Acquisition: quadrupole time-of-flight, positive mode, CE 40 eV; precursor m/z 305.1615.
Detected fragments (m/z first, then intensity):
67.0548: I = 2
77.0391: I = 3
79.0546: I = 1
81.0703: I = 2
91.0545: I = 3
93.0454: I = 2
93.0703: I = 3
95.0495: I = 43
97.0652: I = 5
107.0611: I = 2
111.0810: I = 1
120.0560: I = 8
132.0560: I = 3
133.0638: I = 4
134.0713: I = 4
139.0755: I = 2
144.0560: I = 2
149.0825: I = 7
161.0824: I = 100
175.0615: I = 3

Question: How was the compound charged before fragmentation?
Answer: [M+H]+
Question: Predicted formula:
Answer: C15H20N4O3
Question: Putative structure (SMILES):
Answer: C1(C(CNc2nccn3nc(C)cc23)C(=O)O)CCOCC1
